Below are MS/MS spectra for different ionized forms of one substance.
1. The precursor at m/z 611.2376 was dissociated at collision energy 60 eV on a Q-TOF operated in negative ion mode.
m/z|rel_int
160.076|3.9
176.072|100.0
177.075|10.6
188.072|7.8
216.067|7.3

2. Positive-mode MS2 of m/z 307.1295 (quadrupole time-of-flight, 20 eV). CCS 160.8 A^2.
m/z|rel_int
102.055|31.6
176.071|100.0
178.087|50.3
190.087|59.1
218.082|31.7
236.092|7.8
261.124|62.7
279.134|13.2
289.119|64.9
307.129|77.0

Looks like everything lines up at 306.1224 from 611.2376 as [2M-H]-; 306.1222 from 307.1295 as [M+H]+ neutral.
Q: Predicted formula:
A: C15H18N2O5
Q: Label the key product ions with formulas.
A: from the [M+H]+ precursor, 289.119 C15H17N2O4+, 261.124 C14H17N2O3+, 190.087 C11H12NO2+, 178.087 C10H12NO2+, 176.071 C10H10NO2+
Q: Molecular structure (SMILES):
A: CN(CC(=O)O)C(=O)COc1ccc(N2CCCC2=O)cc1
Q: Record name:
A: 2-{N-methyl-2-[4-(2-oxopyrrolidin-1-yl)phenoxy]acetamido}acetic acid
